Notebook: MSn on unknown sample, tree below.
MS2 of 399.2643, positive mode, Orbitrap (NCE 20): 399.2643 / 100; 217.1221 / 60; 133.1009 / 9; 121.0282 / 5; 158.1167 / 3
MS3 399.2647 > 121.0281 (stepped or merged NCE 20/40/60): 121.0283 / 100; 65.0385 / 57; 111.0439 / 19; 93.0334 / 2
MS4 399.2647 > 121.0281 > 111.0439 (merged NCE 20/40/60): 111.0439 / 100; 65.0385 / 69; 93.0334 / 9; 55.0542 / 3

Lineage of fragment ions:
C24H35N2O3+ -(C17H30N2O)-> C7H5O2+
1. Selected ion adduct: [M+H]+
2. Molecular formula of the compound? C24H34N2O3
3. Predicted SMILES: O=C(c1ccc(OCC2CCCCC2)cc1)N1CC2(CCNCC2)C2COCC21
